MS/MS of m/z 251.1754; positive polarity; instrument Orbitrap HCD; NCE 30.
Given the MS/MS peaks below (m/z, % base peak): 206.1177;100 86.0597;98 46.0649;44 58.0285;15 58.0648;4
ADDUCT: [M+H]+
FORMULA: C14H22N2O2
PRECURSOR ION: C14H23N2O2+
CLASS: Benzene and substituted derivatives / Phenoxy compounds
SMILES: CCN(C)C(=O)Oc1cccc(C(C)N(C)C)c1
NAME: rivastigmine
